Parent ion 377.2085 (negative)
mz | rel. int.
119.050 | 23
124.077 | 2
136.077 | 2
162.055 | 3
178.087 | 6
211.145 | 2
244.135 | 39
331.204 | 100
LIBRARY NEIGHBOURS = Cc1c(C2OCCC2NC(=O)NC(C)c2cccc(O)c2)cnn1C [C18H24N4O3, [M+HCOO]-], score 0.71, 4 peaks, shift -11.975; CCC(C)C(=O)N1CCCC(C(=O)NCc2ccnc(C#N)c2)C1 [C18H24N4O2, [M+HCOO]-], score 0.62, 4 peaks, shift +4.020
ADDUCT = [M+HCOO]-
CANDIDATE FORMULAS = C19H28N2O3 (+0.9 ppm), C9H26F2N8O3 (+2.1 ppm), C12H25FN8O2 (+5.6 ppm), C15H24N8O (+9.0 ppm); 18 CHNOPSFCl formulas within 10 ppm
FORMULA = C19H28N2O3
FRAGMENTS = 331.204 C19H27N2O3-; 244.135 C15H18NO2-; 178.087 C10H12NO2-; 119.050 C8H7O-
GROUPS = amide; phenol; tertiary amine; benzene ring; morpholine
NAME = N-[(1R)-1-(3-hydroxyphenyl)ethyl]-2-[1-(morpholin-4-yl)cyclopentyl]acetamide
SMILES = CC(NC(=O)CC1(N2CCOCC2)CCCC1)c1cccc(O)c1
INSTRUMENT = Bruker timsTOF Pro 2
COLLISION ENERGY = 40 eV
CCS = 190.0
